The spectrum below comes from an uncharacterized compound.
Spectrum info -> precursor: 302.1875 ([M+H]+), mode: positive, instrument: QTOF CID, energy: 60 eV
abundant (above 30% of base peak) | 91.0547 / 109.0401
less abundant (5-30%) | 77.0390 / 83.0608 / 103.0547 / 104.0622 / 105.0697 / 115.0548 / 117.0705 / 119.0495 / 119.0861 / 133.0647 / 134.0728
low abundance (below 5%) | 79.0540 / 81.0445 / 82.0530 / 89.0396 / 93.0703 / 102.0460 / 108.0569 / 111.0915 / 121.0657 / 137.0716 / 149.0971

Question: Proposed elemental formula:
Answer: C17H23N3O2
Question: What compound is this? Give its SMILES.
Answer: CCn1nc(C)cc1C(=O)NCCc1ccc(C)c(OC)c1
Question: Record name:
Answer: 1-ethyl-N-[2-(3-methoxy-4-methylphenyl)ethyl]-3-methyl-1H-pyrazole-5-carboxamide
